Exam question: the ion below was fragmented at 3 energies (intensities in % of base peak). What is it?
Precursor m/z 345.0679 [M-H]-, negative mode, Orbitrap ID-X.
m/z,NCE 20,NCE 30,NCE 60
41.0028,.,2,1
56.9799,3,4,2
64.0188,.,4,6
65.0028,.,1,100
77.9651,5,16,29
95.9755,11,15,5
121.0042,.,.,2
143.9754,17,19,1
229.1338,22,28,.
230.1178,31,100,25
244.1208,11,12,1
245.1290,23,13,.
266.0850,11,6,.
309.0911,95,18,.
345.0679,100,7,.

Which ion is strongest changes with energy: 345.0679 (C14H18ClN2O4S-) at the low end, 65.0028 (C4HO-) at the high end.
Question: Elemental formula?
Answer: C14H19ClN2O4S
Question: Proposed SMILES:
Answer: CC(NC(=O)c1cc(S(N)(=O)=O)c(Cl)o1)C1CC2CCC1C2
